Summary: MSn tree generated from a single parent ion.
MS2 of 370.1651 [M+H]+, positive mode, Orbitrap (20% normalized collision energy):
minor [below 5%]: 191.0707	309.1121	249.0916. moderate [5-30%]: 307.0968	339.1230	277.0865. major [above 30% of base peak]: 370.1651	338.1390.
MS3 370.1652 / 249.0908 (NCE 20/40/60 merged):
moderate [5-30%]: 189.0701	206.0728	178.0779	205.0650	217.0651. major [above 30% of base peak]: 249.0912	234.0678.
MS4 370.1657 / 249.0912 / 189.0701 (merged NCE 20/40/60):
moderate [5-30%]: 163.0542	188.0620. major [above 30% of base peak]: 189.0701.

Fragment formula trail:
C21H24NO5+, minus C4H11NO3 gives C17H13O2+, minus C2H4O2 gives C15H9+
Formula: C21H23NO5
Name: Fumaritridine
Smiles: COc1cc2c(cc1O)C1(OC)Cc3ccc4c(c3C1N(C)CC2)OCO4
